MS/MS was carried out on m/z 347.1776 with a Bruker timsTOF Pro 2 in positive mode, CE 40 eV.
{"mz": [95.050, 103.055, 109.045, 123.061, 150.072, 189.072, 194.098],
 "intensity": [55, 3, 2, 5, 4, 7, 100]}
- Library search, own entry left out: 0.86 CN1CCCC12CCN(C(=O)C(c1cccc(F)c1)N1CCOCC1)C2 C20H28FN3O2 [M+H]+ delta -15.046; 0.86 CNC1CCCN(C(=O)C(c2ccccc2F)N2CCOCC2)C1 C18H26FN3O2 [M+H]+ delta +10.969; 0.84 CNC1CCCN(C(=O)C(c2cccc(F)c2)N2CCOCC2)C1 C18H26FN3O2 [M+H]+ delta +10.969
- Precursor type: [M+H]+
- Formulas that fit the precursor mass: C10H25F2N6O3P (+2.7 ppm), C19H23FN2O3 (+3.0 ppm), C14H24ClFN6O (+5.5 ppm), C13H24FN6O2P (+6.0 ppm), C13H28F2N2O4S (-10.0 ppm); 56 CHNOPSFCl formulas within 10 ppm
- Give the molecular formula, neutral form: C19H23FN2O3
- What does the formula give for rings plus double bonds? 9
- What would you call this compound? 2-(3-fluorophenyl)-N-methyl-N-[(5-methylfuran-2-yl)methyl]-2-(morpholin-4-yl)acetamide
- What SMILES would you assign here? Fc1cccc(C(C(=O)N(C)Cc2ccc(C)o2)N2CCOCC2)c1
